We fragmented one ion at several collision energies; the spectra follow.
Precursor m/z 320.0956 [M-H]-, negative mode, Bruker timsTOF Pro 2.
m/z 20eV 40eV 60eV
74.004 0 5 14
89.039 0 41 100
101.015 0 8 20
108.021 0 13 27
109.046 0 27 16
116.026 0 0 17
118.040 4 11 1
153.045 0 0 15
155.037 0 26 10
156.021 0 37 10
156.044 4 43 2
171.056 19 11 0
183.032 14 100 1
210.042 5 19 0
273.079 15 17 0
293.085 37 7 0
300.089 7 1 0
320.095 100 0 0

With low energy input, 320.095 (C17H11FN5O-) is the prominent product ion; with high energy input, 89.039 (C7H5-) is.
FRAGMENTS: 293.085 C16H10FN4O-; 273.079 C16H9N4O-; 210.042 C10H4N5O-; 183.032 C9H3N4O-; 155.037 C8H3N4-; 109.046 C7H6F-; 108.021 C4H2N3O-; 101.015 C6HN2-
FORMULA: C17H12FN5O
SMILES: c1ccnc(-n2cc(NC(=O)c3ccc(C)cc3F)cn2)c1C#N
NAME: N-[1-(3-cyanopyridin-2-yl)-1H-pyrazol-4-yl]-2-fluoro-4-methylbenzamide
